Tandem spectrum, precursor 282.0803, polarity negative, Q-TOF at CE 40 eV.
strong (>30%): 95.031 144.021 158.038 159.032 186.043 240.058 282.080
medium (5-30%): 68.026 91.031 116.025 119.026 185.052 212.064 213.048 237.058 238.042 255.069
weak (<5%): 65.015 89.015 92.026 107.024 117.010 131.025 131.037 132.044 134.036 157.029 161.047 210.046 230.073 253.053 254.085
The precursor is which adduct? [M-H]-. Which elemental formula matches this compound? C14H10FN5O. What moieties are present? amide; benzene ring; pyridine; aryl fluoride. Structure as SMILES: O=C(Nc1ccc(-n2cncn2)nc1)c1ccc(F)cc1. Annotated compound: 4-fluoro-N-[6-(1H-1,2,4-triazol-1-yl)pyridin-3-yl]benzamide.
